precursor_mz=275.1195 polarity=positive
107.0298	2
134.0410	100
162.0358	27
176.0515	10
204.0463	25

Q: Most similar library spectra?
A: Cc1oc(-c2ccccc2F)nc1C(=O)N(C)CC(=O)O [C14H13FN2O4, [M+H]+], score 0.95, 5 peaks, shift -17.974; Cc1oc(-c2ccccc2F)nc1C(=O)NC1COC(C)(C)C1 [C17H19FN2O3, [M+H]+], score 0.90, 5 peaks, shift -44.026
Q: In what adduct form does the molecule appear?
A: [M+H]+
Q: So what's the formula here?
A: C15H15FN2O2
Q: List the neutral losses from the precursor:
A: C4H9N (pyrrolidine) to 204.0463
Q: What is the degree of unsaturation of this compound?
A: 9
Q: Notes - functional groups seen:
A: amide, benzene ring, pyrrolidine, aryl fluoride
Q: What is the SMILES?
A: Cc1oc(-c2ccccc2F)nc1C(=O)N1CCCC1
Q: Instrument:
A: Bruker timsTOF Pro 2
Q: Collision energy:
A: 40 eV
Q: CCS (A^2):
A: 161.1
